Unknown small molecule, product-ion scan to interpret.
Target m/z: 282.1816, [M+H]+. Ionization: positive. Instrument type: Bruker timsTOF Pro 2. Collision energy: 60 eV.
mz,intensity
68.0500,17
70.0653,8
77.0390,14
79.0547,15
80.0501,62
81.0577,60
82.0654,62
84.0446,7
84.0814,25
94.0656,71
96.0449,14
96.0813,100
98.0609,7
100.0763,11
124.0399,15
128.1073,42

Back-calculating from [M+H]+, 282.1816 - 1.0073 yields a neutral mass of 281.1743 Da.
10 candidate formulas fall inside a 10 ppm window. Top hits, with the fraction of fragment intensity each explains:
C14H23N3O3 +1.4 ppm, 100%
C8H24N7O2P +5.0 ppm, 64%
C12H20FN7 -7.5 ppm, 91%
The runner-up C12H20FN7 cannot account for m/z 124.0399, which C14H23N3O3 explains as C6H6NO2+.
The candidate C14H23N3O3 wins on explained fragment intensity; error +1.4 ppm, RDBE 5.
Candidate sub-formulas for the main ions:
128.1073 C7H14NO+, loss of C7H10N2O2
96.0813 C6H10N+, loss of C8H14N2O3
94.0656 C6H8N+, loss of C8H16N2O3
84.0814 C5H10N+, loss of C9H14N2O3
82.0654 C5H8N+, loss of C9H16N2O3
81.0577 C5H7N+, loss of C9H17N2O3
80.0501 C5H6N+, loss of C9H18N2O3
These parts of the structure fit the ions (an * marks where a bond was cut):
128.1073 *CC1CC(OC)CN1C
96.0813 *CC1CC(*)CN1C
94.0656 *CC1CC(*)CN1C
84.0814 *C1CC(*)N(C)C1
With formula C14H23N3O3, the structure that explains the spectrum is COC1CC(CN(C)C(=O)Cc2cc(C)on2)N(C)C1.
Stereo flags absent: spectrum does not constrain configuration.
